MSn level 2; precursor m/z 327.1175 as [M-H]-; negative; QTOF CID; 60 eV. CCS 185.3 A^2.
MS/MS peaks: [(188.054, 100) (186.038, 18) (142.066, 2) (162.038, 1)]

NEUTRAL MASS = 328.1245
PRECURSOR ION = C18H19N2O2S-
FORMULA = C18H20N2O2S
SMILES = C1CCN(C(C)=O)C1C(=O)Nc1cccc(-c2sccc2C)c1
